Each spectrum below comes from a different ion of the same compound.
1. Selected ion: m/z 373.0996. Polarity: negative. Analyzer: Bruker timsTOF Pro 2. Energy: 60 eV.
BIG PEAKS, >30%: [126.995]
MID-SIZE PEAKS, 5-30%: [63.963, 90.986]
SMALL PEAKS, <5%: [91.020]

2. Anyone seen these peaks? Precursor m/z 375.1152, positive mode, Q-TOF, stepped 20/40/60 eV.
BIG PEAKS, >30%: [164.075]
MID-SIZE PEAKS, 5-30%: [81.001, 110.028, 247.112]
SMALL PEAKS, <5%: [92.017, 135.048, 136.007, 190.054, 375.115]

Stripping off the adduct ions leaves 374.1069 from 373.0996 as [M-H]-; 374.1079 from 375.1152 as [M+H]+.
1. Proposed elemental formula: C16H23ClN2O4S
2. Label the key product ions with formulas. from the [M+H]+ precursor, 247.112 C10H19N2O3S+; 164.075 C6H14NO2S+; 81.001 CH5O2S+
3. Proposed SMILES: CC(CNC(=O)N1CCS(=O)(=O)CCC1C)Oc1ccc(Cl)cc1
